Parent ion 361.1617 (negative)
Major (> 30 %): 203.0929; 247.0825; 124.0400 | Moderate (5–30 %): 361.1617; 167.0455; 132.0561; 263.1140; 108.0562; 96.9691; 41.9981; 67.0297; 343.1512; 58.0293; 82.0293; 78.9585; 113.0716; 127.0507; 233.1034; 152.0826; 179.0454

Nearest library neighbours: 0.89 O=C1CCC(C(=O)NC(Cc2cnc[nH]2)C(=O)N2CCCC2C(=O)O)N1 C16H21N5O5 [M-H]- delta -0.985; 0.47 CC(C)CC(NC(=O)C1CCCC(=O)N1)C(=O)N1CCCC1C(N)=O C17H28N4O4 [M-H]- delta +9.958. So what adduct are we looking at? [M-H]-. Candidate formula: C16H22N6O4. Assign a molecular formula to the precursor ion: C16H21N6O4-. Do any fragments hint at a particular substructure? 41.9981 = cyanate. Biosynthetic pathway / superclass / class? Amino acids and Peptides / Small peptides. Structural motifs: amide, lactam, pyrrolidine, imidazole. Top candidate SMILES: NC(=O)C1CCCN1C(=O)C(Cc1cnc[nH]1)NC(=O)C1CCC(=O)N1. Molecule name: protirelin. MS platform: Orbitrap ID-X. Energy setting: merged NCE 20/30/60.
